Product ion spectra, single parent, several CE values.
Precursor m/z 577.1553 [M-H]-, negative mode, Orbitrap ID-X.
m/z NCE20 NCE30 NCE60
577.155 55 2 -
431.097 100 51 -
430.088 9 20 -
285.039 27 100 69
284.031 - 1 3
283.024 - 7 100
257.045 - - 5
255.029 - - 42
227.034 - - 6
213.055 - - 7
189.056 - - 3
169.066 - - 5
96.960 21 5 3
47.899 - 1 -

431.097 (C21H19O10-) rules the low-energy spectrum, and 283.024 (C15H7O6-) rules the high-energy one.
- Formula: C27H30O14
- Write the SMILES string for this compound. CC1OC(Oc2cc(O)c3c(=O)c(OC4OC(C)C(O)C(O)C4O)c(-c4ccc(O)cc4)oc3c2)C(O)C(O)C1O
- Common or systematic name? Kaempferitrin
